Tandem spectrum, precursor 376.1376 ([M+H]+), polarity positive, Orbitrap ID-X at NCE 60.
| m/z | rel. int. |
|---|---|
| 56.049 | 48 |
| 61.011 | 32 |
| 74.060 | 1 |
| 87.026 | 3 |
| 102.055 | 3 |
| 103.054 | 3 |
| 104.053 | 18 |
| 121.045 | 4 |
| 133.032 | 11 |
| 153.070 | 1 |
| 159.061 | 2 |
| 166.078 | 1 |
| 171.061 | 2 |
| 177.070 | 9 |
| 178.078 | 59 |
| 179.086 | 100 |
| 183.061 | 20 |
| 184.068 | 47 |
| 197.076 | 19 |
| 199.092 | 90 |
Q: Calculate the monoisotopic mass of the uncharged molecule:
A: 375.1304
Q: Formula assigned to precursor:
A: C20H23FNO3S+
Q: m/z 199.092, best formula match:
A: C14H12F+
Q: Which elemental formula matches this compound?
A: C20H22FNO3S
Q: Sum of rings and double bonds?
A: 10
Q: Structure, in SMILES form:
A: CC(C(=O)NC(CCSC)C(=O)O)c1ccc(-c2ccccc2)c(F)c1
Q: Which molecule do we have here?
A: Flurbiprofen L-methionine
